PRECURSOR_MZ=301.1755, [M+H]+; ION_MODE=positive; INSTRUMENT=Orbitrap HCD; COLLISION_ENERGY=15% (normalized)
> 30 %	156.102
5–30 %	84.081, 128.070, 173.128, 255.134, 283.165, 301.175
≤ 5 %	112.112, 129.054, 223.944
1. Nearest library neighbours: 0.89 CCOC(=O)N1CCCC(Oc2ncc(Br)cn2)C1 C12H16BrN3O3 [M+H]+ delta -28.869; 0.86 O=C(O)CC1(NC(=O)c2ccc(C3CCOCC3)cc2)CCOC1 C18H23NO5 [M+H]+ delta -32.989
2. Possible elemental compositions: C14H24N2O5 (-1.0 ppm), C10H20F4N6 (-1.1 ppm), C17H29ClS (+1.2 ppm), C20H22F2 (-2.4 ppm); 11 CHNOPSFCl formulas within 5 ppm
3. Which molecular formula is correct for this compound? C14H24N2O5
4. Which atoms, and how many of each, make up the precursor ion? C14H25N2O5+
5. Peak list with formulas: 283.165 C14H23N2O4+; 173.128 C8H17N2O2+; 156.102 C8H14NO2+; 128.070 C6H10NO2+; 84.081 C5H10N+
6. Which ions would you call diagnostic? 84.081 = tetrahydropyridinium (piperidine type)
7. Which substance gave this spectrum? 5-{[1-(ethoxycarbonyl)piperidin-4-yl]amino}-3-methyl-5-oxopentanoic acid
8. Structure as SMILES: CCOC(=O)N1CCC(NC(=O)CC(C)CC(=O)O)CC1
